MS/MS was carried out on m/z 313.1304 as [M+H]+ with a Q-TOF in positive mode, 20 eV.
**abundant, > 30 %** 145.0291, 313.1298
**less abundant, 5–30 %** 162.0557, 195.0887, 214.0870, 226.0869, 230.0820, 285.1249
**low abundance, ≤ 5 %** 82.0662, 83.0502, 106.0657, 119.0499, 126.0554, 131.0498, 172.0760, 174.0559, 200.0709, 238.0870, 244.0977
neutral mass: 312.1222
precursor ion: C16H17N4O3+
fragments: 230.0820 C13H12NO3+, 226.0869 C14H12NO2+, 214.0870 C13H12NO2+, 162.0557 C9H8NO2+, 145.0291 C9H5O2+
formula: C16H16N4O3
rdbe: 11
groups: amide; alcohol; benzene ring; pyrrolidine; furan
smiles: c12ccccc1cc(C(=O)N1CCC(O)(Cn3ccnn3)C1)o2
